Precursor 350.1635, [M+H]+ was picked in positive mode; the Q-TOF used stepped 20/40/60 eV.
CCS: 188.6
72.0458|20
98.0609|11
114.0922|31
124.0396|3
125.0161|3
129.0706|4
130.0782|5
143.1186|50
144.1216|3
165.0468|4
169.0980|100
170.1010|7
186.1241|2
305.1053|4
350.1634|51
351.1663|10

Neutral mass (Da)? 349.1557. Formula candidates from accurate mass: C9H26ClFN7O2P (+1.2 ppm), C18H24ClN3O2 (+1.5 ppm), C16H23N5O2S (-2.9 ppm), C10H22F3N5O5 (-3.1 ppm); 52 CHNOPSFCl formulas within 10 ppm. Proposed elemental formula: C18H24ClN3O2. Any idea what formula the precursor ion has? C18H25ClN3O2+. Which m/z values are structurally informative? 125.0161 = chlorobenzyl. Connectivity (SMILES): CN(C)C(=O)C1CCN(C(=O)NC2CC(c3ccccc3Cl)C2)C1.
